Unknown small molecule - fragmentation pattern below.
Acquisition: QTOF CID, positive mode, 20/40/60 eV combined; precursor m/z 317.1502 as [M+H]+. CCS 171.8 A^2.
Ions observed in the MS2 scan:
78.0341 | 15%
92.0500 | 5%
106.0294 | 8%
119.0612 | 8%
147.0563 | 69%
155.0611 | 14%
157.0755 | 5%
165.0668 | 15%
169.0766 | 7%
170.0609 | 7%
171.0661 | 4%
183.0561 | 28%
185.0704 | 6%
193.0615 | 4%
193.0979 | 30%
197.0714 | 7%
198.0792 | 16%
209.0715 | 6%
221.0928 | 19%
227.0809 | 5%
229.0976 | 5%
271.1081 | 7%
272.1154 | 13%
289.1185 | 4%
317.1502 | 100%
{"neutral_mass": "316.1423", "formula": "C17H20N2O4", "groups": "ester, aniline nitrogen, pyridine, morpholine, furan", "smiles": "CCOC(=O)c1cccnc1N1CCOC(c2ccc(C)o2)C1"}
